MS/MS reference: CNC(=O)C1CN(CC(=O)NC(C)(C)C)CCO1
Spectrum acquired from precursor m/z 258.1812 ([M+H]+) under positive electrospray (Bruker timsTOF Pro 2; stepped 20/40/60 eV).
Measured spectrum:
Large, > 30 %: m/z 157.098 [C7H13N2O2+]
Medium, 5–30 %: m/z 86.061 [C4H8NO+],98.061 [C5H8NO+],114.055 [C5H8NO2+],202.119 [C8H16N3O3+],258.182 [C12H24N3O3+]
Small, ≤ 5 %: m/z 96.045 [C5H6NO+],100.076 [C5H10NO+]
